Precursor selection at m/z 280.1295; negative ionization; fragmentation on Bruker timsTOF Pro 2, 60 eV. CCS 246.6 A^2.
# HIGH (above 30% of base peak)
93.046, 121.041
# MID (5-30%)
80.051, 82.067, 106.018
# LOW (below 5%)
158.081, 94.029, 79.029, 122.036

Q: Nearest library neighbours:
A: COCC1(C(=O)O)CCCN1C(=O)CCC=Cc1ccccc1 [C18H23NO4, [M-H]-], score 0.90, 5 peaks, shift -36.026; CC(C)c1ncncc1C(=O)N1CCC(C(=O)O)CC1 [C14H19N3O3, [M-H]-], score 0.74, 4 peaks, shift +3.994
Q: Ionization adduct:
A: [M-H]-
Q: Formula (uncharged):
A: C13H19N3O4
Q: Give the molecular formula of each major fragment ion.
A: 121.041 C6H5N2O-; 106.018 C5H2N2O-; 93.046 C5H5N2-; 82.067 C5H8N-; 80.051 C5H6N-
Q: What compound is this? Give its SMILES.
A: COCC1(C(=O)O)CCCN1C(=O)Cc1ccnn1C
